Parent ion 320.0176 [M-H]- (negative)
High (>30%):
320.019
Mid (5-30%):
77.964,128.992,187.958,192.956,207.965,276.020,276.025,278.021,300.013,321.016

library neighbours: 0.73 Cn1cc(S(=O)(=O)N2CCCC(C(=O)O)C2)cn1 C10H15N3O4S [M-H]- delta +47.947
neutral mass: 321.0238
candidate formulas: C12H13ClFNO4S (+3.4 ppm), C18H8FNO2S (-3.4 ppm), C10H9F2N3O5S (+5.5 ppm), C7H7F4N3O7 (+8.9 ppm); 84 CHNOPSFCl formulas within 10 ppm
formula: C12H13ClFNO4S
fragments: 300.013 C12H11ClNO4S-, 207.965 C6H4ClFNO2S-, 128.992 C6H3ClF-
smiles: O=C(O)C1CCN(S(=O)(=O)c2c(F)cccc2Cl)CC1
name: 1-(2-chloro-6-fluorobenzenesulfonyl)piperidine-4-carboxylic acid
instrument: Bruker timsTOF Pro 2
collision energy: 20/40/60 eV combined
ccs: 173.3
